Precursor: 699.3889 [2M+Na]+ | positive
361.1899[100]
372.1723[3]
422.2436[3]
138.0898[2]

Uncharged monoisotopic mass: 338.1994
Identify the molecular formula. C21H26N2O2
Which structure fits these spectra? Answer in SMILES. CN(CC1CC(O)C1)C(=O)NCC(c1ccccc1)c1ccccc1
Instrument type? Bruker timsTOF Pro 2
Energy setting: 40 eV
Collision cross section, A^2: 263.9
